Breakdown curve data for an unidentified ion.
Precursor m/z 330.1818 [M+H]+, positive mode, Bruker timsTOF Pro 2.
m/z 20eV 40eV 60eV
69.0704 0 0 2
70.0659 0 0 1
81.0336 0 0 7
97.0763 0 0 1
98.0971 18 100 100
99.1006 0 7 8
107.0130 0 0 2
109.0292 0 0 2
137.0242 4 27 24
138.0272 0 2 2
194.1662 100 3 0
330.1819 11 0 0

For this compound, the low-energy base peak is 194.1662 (C11H20N3+) and the high-energy base peak is 98.0971 (C6H12N+).
Question: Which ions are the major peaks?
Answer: 194.1662 C11H20N3+, 137.0242 C7H5O3+, 98.0971 C6H12N+
Question: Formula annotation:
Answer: C18H23N3O3
Question: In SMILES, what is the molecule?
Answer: Cc1cc(C)n(CC2CCN(C(=O)c3c(O)cccc3O)CC2)n1
